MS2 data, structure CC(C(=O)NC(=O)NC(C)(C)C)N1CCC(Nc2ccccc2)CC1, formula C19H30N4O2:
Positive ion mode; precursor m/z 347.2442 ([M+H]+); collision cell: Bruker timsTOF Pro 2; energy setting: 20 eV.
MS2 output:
strong (>30%): 274.1560 [C15H20N3O2+]
medium (5-30%): 181.0981 [C9H13N2O2+] 248.1764 [C14H22N3O+]
weak (<5%): 153.1031 [C8H13N2O+] 155.1189 [C8H15N2O+] 203.1550 [C13H19N2+]
